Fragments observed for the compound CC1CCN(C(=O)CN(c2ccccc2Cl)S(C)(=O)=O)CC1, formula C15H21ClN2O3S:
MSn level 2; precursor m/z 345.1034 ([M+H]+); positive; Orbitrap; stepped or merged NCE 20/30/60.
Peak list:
30-100% at m/z 140.0259 / 266.1179.
5-30% at m/z 230.1413 / 345.1028 / 231.1491 / 139.0990.
0-5% at m/z 111.1040.
